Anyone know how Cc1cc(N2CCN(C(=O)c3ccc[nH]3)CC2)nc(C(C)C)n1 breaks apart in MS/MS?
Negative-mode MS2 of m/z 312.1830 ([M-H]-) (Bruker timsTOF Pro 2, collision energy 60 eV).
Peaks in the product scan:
strong (>30%): 150.1023 [C8H12N3-]
medium (5-30%): 66.0343 [C4H4N-] 108.0552 [C5H6N3-]
Ion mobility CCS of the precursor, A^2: 189.1
